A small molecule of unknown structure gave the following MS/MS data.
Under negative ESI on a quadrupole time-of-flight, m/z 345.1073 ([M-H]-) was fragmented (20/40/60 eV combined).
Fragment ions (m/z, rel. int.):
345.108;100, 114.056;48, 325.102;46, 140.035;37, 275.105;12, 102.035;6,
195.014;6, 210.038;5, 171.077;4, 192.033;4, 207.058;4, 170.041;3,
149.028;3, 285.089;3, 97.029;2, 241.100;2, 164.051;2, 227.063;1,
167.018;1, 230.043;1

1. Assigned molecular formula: C15H17F3N2O4
2. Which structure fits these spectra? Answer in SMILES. COc1ccc(C(NC(=O)NC2CC(C(=O)O)C2)C(F)(F)F)cc1
